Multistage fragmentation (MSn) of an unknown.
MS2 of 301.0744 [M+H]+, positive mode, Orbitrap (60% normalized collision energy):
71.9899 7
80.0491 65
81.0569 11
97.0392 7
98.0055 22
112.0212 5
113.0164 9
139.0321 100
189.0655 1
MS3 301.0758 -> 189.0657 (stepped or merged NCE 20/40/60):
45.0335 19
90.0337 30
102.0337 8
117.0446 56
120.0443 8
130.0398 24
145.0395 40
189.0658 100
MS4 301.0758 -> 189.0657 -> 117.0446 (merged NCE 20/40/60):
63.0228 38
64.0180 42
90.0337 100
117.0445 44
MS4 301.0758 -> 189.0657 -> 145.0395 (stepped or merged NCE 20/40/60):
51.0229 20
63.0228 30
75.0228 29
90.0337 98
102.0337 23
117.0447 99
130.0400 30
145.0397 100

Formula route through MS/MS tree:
C14H13N4O2S+ -(C4H4N2S)-> C10H9N2O2+ -(C3H4O2)-> C7H5N2+
C14H13N4O2S+ -(C4H4N2S)-> C10H9N2O2+ -(C2H4O)-> C8H5N2O+
Formula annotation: C14H12N4O2S. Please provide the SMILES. c1ccnc(SCCOC(=O)Nc2cccc(C#N)c2)n1.
